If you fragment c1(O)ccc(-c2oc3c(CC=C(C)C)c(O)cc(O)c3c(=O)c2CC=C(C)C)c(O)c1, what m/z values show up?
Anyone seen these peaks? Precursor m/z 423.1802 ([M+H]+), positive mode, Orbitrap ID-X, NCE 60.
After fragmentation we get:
[241.050:100.0] (C14H9O4+)
[311.055:28.2] (C17H11O6+)
[283.060:13.4] (C16H11O5+)
[165.018:11.1]
[255.065:10.6] (C15H11O4+)
[265.050:7.8] (C16H9O4+)
[269.045:7.6] (C15H9O5+)
[242.057:7.0] (C14H10O4+)
[173.024:6.6]
[227.034:5.1]
[293.045:4.5] (C17H9O5+)
[243.065:4.4] (C14H11O4+)
